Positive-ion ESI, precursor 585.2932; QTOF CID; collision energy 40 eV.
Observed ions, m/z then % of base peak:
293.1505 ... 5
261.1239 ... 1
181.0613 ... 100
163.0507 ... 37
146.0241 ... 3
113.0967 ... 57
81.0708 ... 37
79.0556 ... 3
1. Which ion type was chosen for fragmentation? [2M+H]+
2. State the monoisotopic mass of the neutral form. 292.1423
3. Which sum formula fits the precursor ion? C30H41N4O8+
4. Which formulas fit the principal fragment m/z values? 181.0613 C8H9N2O3+, 163.0507 C8H7N2O2+, 113.0967 C7H13O+
5. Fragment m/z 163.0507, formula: C8H7N2O2+
6. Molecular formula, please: C15H20N2O4
7. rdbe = 7
8. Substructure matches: ester; methoxy; urea; benzene ring
9. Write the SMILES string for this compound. COC1CCCCC1OC(=O)c1cccc(NC(N)=O)c1
10. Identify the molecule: 2-methoxycyclohexyl 3-(carbamoylamino)benzoate
